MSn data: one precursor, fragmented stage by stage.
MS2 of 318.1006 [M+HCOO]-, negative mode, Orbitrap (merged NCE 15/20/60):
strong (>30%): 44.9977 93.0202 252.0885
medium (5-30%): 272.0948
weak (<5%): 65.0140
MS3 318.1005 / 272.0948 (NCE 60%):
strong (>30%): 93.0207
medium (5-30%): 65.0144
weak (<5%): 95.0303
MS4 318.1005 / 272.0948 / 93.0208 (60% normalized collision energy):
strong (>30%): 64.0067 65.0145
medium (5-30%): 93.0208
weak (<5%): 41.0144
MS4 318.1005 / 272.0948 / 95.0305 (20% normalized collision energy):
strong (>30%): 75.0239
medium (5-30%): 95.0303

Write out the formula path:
C14H13FN5O3-, minus CH2O2 gives C13H11FN5O-, minus C10H10FNO gives C3HN4-
C14H13FN5O3-, minus CH2O2 gives C13H11FN5O-, minus C7H7N5O gives C6H4F-
Formula: C13H12FN5O
Smiles: CN(Cc1ccccc1F)C(=O)Cn1cnc(C#N)n1
